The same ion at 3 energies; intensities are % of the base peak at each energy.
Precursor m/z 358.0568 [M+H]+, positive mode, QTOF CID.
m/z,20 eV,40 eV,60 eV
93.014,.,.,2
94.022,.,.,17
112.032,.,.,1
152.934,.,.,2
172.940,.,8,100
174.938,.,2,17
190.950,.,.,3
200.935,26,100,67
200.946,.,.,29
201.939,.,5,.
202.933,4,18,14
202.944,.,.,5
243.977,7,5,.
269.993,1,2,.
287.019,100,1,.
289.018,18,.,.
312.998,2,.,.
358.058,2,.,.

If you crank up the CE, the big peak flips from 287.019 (C11H13BrFN2O+) to 172.940 (C6H3BrF+).
FRAGMENTS: 287.019 C11H13BrFN2O+; 200.935 C7H3BrFO+; 172.940 C6H3BrF+; 94.022 C6H3F+
FORMULA: C14H17BrFN3O2
SMILES: CCNC(=O)N1CCN(C(=O)c2ccc(Br)c(F)c2)CC1
